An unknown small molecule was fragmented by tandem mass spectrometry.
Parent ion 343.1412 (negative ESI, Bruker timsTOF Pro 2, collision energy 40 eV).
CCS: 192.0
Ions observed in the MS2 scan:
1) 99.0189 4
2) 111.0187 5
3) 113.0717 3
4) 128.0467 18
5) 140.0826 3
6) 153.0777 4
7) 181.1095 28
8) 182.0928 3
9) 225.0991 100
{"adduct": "[M-H]-", "formula": "C17H20N4O4", "groups": "amide; benzene ring; pyrrolidine", "smiles": "O=C(NCCc1nc(=O)o[nH]1)C1CCCN1C(=O)Cc1ccccc1"}
